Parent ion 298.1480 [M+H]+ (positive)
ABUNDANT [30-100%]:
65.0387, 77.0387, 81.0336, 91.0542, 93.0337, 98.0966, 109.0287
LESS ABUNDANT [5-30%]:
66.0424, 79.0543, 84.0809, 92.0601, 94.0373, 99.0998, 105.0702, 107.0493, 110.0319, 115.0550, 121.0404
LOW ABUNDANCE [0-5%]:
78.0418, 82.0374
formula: C15H23NO3S
smiles: CC1CCN(S(=O)(=O)c2ccc(OCCC)cc2)CC1
instrument: Bruker timsTOF Pro 2
collision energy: 60 eV
ccs: 170.7
